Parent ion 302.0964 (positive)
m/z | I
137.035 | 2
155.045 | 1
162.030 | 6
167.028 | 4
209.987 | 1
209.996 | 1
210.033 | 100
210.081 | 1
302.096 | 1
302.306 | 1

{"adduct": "[M+H]+", "candidate_formulas": "C9H14F3N3O5 (+1.9 ppm), C15H15N3O2S (+2.1 ppm), C13H20NO3PS (-3.4 ppm), C12H14ClF2N5 (-4.8 ppm); 22 CHNOPSFCl formulas within 5 ppm", "formula": "C15H15N3O2S", "precursor_ion": "C15H16N3O2S+", "fragments": "210.033 C8H8N3O2S+; 167.028 C7H7N2OS+; 162.030 C7H4N3O2+", "smiles": "CSc1nc(=O)c2c([nH]1)NC(=O)CC2c1ccc(C)cc1", "instrument": "Orbitrap ID-X", "collision_energy": "NCE 30"}
